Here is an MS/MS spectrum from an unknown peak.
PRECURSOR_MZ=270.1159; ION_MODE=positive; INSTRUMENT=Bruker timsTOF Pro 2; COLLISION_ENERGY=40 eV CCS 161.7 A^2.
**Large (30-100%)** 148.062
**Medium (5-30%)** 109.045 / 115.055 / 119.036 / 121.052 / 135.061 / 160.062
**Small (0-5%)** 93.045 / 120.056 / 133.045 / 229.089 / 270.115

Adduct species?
[M+H]+
Based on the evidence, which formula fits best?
C14H12FN5
Candidate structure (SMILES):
Fc1ccccc1C1CN(c2ncnc3[nH]ncc23)C1
What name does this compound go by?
3-(2-fluorophenyl)-1-{1H-pyrazolo[3,4-d]pyrimidin-4-yl}azetidine
